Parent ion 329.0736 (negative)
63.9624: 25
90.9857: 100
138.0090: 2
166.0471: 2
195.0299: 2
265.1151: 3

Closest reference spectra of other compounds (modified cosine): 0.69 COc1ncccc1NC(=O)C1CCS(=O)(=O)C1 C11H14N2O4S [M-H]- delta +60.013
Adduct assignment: [M-H]-
Which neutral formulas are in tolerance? C14H19ClN2O3S (+1.2 ppm), C10H20FN2O5PS (-1.8 ppm), C15H14N4O3S (+6.7 ppm); 85 CHNOPSFCl formulas within 10 ppm
Which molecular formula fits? C14H19ClN2O3S
Determine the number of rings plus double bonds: 6
Connectivity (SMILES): O=C(CN1CCCS(=O)(=O)CC1)NCc1ccc(Cl)cc1
MS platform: Bruker timsTOF Pro 2
Energy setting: 40 eV
Collision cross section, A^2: 176.5
